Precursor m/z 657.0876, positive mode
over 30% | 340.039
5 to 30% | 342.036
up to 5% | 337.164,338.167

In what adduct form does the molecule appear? [2M+Na]+. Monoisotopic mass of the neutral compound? 317.0489. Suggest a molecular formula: C13H16ClNO4S. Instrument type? Bruker timsTOF Pro 2. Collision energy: 20 eV. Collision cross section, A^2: 239.2.
